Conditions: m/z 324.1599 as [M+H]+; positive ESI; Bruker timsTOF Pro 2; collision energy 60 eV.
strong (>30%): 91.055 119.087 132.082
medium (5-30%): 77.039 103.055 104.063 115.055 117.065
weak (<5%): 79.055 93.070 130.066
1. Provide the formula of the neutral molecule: C20H21NO3
2. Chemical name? 1-[2-(2,5-dimethylphenyl)acetyl]-1,2,3,4-tetrahydroquinoline-4-carboxylic acid
3. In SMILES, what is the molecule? Cc1ccc(C)c(CC(=O)N2CCC(C(=O)O)c3ccccc32)c1
